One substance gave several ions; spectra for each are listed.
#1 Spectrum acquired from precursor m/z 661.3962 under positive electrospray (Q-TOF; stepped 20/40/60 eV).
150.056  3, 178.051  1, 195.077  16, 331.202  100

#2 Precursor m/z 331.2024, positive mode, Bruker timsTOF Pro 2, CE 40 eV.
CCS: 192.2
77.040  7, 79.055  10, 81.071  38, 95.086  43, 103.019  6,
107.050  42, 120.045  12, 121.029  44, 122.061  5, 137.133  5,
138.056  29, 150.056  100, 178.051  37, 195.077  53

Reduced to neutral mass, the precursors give 330.1945 from 661.3962 as [2M+H]+; 330.1951 from 331.2024 as [M+H]+.
formula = C19H26N2O3
fragments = from the [M+H]+ precursor, 195.077 C9H11N2O3+; 150.056 C8H8NO2+; 121.029 C7H5O2+; 107.050 C7H7O+; 95.086 C7H11+
smiles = C(N)(=O)COc1ccc(C(=O)NC2CCC3CCCCC3C2)cc1
